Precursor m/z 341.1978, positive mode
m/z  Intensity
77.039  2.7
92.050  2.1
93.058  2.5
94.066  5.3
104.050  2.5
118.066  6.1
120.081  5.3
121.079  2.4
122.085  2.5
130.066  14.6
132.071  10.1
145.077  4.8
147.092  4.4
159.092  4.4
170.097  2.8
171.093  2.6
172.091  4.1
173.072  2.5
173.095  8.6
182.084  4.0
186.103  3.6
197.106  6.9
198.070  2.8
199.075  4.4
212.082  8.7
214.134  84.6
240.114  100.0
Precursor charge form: [M+H]+
Top-ranked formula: C19H24N4O2
Label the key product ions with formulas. 240.114 C14H14N3O+, 214.134 C13H16N3+, 212.082 C12H10N3O+, 186.103 C11H12N3+, 182.084 C12H10N2+, 159.092 C10H11N2+, 94.066 C6H8N+
Diagnostic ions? 77.039 = phenyl
Double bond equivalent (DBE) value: 10
SMILES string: Cc1c(C2CC2)nn(-c2ccccc2)c1NC(=O)NCC1(CO)CC1
Q: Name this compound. 1-(3-cyclopropyl-4-methyl-1-phenyl-1H-pyrazol-5-yl)-3-{[1-(hydroxymethyl)cyclopropyl]methyl}urea
Which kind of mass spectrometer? Bruker timsTOF Pro 2
CE: 40 eV
CCS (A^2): 186.2
